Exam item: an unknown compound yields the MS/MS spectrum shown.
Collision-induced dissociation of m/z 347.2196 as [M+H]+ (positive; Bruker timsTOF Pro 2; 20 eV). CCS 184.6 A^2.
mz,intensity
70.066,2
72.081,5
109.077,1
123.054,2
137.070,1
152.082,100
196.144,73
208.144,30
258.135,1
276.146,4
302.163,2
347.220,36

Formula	C17H26N6O2
Name	N-{[(2S,3S)-4-ethyl-3-(1-methyl-1H-pyrazol-4-yl)morpholin-2-yl]methyl}-4-methoxy-6-methylpyrimidin-2-amine
Smiles	CCN1CCOC(CNc2nc(C)cc(OC)n2)C1c1cnn(C)c1
